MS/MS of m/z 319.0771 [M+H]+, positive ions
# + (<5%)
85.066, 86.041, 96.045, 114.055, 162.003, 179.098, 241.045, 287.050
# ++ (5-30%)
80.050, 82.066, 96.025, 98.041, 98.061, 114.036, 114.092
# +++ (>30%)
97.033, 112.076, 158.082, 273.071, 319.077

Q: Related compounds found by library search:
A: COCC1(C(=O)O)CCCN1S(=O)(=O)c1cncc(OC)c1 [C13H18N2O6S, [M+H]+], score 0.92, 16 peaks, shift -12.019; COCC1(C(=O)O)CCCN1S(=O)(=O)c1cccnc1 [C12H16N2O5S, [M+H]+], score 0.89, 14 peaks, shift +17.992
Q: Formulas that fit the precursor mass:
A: C11H14N2O9 (-0.3 ppm), C10H9F3N6O3 (+3.1 ppm), C12H15FN2O5S (+3.9 ppm), C14H13F3O5 (-5.3 ppm), C10H21Cl2N2O3P (+9.9 ppm); 82 CHNOPSFCl formulas within 10 ppm
Q: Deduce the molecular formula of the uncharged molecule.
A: C12H15FN2O5S
Q: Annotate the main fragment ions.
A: 273.071 C11H14FN2O3S+; 158.082 C7H12NO3+; 112.076 C6H10NO+; 98.041 C5H5FN+; 96.025 C5H3FN+
Q: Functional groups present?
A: carboxylic acid, methoxy, sulfonamide, pyridine, pyrrolidine, aryl fluoride
Q: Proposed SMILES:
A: COCC1(C(=O)O)CCCN1S(=O)(=O)c1cncc(F)c1
Q: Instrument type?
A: Bruker timsTOF Pro 2
Q: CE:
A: 20/40/60 eV combined
